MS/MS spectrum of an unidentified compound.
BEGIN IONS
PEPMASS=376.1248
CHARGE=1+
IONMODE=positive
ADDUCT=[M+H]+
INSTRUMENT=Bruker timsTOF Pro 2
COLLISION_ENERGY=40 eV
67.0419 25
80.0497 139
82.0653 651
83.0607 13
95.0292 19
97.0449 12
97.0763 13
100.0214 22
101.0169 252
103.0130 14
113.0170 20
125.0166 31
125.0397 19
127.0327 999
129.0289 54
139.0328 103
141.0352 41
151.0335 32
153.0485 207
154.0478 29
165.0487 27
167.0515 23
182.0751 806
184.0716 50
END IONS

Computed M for [M+H]+: 376.1248 - 1.0073 = 375.1175
Taking C17H18FN5O2S from the 106 candidates at 10 ppm (+2.7 ppm error, RDBE 11).
How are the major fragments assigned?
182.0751 C8H12N3S+, loss of C9H7FN2O2
153.0485 C7H9N2S+, loss of C10H10FN3O2
127.0327 C5H7N2S+, loss of C12H12FN3O2
101.0169 C3H5N2S+, loss of C14H14FN3O2
82.0653 C5H8N+, loss of C12H11FN4O2S
Which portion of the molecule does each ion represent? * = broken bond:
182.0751 *CN1CCN(c2nccs2)CC1
153.0485 *CCN(CC*)c1nccs1
101.0169 *N(*)c1nccs1
The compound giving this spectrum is 1-({3-[(4-fluorophenoxy)methyl]-1,2,4-oxadiazol-5-yl}methyl)-4-(1,3-thiazol-2-yl)piperazine, C17H18FN5O2S, SMILES Fc1ccc(OCc2noc(CN3CCN(c4nccs4)CC3)n2)cc1.
